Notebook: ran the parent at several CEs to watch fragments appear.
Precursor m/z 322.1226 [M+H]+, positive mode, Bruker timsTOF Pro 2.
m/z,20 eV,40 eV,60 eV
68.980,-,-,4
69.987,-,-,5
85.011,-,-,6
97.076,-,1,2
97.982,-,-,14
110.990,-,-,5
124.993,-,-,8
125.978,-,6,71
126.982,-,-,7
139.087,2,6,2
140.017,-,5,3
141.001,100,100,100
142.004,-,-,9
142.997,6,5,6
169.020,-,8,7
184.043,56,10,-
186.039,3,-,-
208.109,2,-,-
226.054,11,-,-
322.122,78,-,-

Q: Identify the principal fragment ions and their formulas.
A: 226.054 C10H12NO3S+; 184.043 C8H10NO2S+; 141.001 C6H5O2S+
Q: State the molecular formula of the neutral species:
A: C15H19N3O3S
Q: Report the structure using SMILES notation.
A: COc1ccsc1C(=O)N1CCOCC1c1c(C)n[nH]c1C
Q: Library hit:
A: 3-(3,5-dimethyl-1H-pyrazol-4-yl)-4-(3-methoxythiophene-2-carbonyl)morpholine
